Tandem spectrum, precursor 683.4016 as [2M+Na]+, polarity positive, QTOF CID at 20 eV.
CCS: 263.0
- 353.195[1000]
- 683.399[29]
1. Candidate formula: C18H26N4O2
2. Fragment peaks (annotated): 353.195 C18H26N4NaO2+
